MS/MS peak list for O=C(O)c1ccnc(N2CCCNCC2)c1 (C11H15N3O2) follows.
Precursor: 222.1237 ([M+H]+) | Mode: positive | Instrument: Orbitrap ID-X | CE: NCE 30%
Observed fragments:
strong (>30%): 58.065 [C3H8N+] 151.050 [C7H7N2O2+] 165.066 [C8H9N2O2+] 179.082 [C9H11N2O2+]
medium (5-30%): 222.124 [C11H16N3O2+]
weak (<5%): 84.081 [C5H10N+]
